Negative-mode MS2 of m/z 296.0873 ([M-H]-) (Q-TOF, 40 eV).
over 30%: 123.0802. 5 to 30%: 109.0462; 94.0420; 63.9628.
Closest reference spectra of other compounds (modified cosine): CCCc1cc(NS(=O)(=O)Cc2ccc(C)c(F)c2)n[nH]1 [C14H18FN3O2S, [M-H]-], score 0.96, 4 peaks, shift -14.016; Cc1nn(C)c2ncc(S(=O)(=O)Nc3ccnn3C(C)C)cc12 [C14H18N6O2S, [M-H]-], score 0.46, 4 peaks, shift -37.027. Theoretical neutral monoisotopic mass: 297.0947. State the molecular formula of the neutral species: C13H16FN3O2S. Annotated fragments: 109.0462 C7H6F-, 63.9628 O2S-. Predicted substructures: sulfonamide, benzene ring, pyrazole, aryl fluoride. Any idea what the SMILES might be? CCCc1cc(NS(=O)(=O)Cc2cccc(F)c2)n[nH]1.
